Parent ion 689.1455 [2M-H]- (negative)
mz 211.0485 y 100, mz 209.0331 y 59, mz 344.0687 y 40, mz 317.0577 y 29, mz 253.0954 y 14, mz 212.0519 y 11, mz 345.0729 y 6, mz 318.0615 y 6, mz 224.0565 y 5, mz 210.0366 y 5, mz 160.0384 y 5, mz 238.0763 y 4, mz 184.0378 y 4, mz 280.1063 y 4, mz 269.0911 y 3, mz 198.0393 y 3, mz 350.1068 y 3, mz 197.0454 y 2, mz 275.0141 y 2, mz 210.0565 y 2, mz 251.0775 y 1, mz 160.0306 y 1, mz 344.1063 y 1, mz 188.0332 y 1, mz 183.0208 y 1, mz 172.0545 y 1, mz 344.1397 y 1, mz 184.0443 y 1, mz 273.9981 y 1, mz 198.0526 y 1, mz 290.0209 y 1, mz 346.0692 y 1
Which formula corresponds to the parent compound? C14H14F3N3O2S
Which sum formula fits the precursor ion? C28H27F6N6O4S2-
Best-matching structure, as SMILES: CC1(NS(=O)(=O)c2cnn(-c3cccc(C(F)(F)F)c3)c2)CC1
Q: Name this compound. N-(1-methylcyclopropyl)-1-[3-(trifluoromethyl)phenyl]-1H-pyrazole-4-sulfonamide
MS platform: Bruker timsTOF Pro 2
CE: 60 eV
CCS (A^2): 243.1
